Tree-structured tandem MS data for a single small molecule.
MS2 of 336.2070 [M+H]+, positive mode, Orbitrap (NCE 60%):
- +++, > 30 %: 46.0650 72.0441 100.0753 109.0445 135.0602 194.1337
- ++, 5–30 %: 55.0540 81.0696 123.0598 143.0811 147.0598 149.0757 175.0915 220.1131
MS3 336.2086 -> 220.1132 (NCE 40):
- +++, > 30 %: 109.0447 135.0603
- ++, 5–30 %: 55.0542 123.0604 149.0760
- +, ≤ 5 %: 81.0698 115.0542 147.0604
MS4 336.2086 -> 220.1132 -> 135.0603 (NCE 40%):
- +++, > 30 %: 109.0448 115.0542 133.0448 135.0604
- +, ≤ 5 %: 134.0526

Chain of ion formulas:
C18H27FN3O2+ -(C5H12N2O)-> C13H15FNO+ -(C4H7NO)-> C9H8F+
Formula: C18H26FN3O2. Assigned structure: CN(C)C(=O)CCNC(=O)N1CCC(Cc2cccc(F)c2)CC1.
